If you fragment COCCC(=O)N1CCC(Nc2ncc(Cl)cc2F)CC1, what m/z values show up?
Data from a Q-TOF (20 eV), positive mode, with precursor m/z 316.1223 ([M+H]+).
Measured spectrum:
84.0812	632
116.0715	48
138.0924	188
159.0129	27
170.1184	424
213.0594	57
230.0861	302
266.0858	41
284.0965	349
298.1121	45
316.1228	999
CCS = 175.3
